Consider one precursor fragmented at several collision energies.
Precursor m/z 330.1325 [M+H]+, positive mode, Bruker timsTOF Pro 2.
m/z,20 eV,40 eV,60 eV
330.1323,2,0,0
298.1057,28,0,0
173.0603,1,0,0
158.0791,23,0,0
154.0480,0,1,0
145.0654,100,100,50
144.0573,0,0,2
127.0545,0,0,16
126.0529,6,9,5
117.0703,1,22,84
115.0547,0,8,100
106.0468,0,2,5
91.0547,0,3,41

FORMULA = C16H18F3NO3
NAME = 2-(1-benzofuran-2-yl)-N-(2-methoxyethyl)-N-(2,2,2-trifluoroethyl)propanamide
SMILES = COCCN(CC(F)(F)F)C(=O)C(C)c1cc2ccccc2o1
